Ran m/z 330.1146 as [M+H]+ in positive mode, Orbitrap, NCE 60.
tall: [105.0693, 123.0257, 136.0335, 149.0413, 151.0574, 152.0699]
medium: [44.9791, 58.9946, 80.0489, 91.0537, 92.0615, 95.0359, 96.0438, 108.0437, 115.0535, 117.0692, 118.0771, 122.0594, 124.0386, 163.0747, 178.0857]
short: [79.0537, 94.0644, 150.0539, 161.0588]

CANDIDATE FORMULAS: C11H22ClFN3O3P (+0.6 ppm), C11H13F6N5 (-0.6 ppm), C16H21F2NS2 (-3.1 ppm), C10H15N7O6 (-3.2 ppm), C18H19NO3S (-3.8 ppm); 31 CHNOPSFCl formulas within 5 ppm
FORMULA: C18H19NO3S
GROUPS: amide; thioether; benzene ring
SMILES: Cc1ccc(SC(C)C(=O)Nc2ccc3c(c2)OCCO3)cc1
